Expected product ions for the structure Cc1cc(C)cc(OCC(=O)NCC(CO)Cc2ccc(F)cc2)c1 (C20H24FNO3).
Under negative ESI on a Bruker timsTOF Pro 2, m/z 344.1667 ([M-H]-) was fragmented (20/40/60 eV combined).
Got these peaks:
STRONG: [120.0822 [C8H10N-] / 121.0661 [C8H9O-] / 286.1617 [C18H21FNO-]]
MEDIUM: [75.0093 / 151.0566 [C9H8FO-] / 344.1657 [C20H23FNO3-]]
WEAK: [106.0424 [C7H6O-]]
